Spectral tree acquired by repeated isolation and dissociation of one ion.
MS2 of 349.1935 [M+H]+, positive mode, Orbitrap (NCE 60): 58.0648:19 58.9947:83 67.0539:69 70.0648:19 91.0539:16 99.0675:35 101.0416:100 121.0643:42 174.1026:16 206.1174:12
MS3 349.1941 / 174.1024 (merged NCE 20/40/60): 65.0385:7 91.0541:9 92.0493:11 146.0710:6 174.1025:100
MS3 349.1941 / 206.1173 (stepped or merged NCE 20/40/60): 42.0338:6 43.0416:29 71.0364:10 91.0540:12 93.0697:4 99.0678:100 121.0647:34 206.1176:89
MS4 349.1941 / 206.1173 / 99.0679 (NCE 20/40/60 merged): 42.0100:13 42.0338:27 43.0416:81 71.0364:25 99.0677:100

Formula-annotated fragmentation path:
C19H29N2O2S+, minus C7H13NS gives C12H16NO2+, minus C7H7O gives C5H9NO+
Q: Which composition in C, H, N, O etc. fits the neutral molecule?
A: C19H28N2O2S
Q: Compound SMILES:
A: Cc1ccccc1OCC(=O)N1CCCN(C2CCSCC2)CC1
